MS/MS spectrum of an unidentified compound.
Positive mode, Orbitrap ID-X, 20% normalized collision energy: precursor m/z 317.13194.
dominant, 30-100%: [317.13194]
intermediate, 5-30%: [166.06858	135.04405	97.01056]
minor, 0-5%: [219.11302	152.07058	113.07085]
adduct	[M+H]+
formula	C17H20N2O2S
name	4-methoxy-N-{1-[(thiophen-3-yl)methyl]pyrrolidin-3-yl}benzamide
smiles	COc1ccc(C(=O)NC2CCN(Cc3ccsc3)C2)cc1
